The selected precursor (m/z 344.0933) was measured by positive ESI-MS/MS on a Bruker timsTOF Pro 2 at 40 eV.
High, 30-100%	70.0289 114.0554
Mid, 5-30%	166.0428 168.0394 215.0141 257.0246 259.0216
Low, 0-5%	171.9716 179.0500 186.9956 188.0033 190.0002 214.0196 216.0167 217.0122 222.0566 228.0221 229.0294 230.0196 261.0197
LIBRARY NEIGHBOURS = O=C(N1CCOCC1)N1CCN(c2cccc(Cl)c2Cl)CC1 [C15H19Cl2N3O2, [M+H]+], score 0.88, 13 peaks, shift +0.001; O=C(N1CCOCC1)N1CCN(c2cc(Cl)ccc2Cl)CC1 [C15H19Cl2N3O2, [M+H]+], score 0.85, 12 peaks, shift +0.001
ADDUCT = [M+H]+
CANDIDATE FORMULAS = C10H16ClF2N5O4 (+0.4 ppm), C15H19Cl2N3O2 (+1.7 ppm), C15H18FNO5S (-8.6 ppm); 88 CHNOPSFCl formulas within 10 ppm
FORMULA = C15H19Cl2N3O2
FRAGMENTS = 257.0246 C11H11Cl2N2O+; 215.0141 C9H9Cl2N2+; 214.0196 C10H10Cl2N+; 188.0033 C8H8Cl2N+; 166.0428 C9H9ClN+; 114.0554 C5H8NO2+; 70.0289 C3H4NO+
SMILES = O=C(N1CCOCC1)N1CCN(c2ccc(Cl)c(Cl)c2)CC1
